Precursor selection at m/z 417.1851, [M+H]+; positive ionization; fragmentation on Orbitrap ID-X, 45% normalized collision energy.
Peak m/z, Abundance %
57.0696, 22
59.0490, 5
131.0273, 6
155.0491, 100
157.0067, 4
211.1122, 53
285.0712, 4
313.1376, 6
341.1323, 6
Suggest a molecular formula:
C22H28N2O4S
Report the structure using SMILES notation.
COCCOC(=O)C1=C(C)N=C2SC(C)C(=O)N2C1c1ccc(C(C)(C)C)cc1
